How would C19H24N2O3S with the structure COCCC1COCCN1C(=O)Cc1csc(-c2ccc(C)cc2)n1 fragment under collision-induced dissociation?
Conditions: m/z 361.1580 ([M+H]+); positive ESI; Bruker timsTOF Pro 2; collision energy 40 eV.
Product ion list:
**dominant, > 30 %** 188.054 [C11H10NS+]
**intermediate, 5–30 %** 216.049 [C12H10NOS+],146.118 [C7H16NO2+],118.066 [C8H8N+],114.092 [C6H12NO+],86.061 [C4H8NO+]
**minor, ≤ 5 %** 329.133 [C18H21N2O2S+],301.101 [C16H17N2O2S+]
